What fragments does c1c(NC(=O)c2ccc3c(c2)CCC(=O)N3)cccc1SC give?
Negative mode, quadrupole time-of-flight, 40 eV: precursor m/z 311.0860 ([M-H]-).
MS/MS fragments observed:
30-100%:
150.0011 [C7H4NOS-]
5-30%:
295.0558 [C16H11N2O2S-] / 296.0606 [C16H12N2O2S-] / 138.0377 [C7H8NS-] / 123.0131 / 146.0609 [C9H8NO-] / 251.1050 / 183.0144 / 144.0461 [C9H6NO-]
